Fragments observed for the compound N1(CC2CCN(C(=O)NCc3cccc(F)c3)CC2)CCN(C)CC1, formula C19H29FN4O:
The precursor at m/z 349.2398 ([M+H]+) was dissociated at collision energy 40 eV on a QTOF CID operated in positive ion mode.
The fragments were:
[224.177, 14%] "C12H22N3O+"|[209.153, 3%] "C11H19N3O+"|[113.108, 12%] "C6H13N2+"|[109.046, 3%] "C7H6F+"|[98.097, 100%] "C6H12N+"|[98.084, 14%] "C5H10N2+"|[70.066, 2%] "C4H8N+"
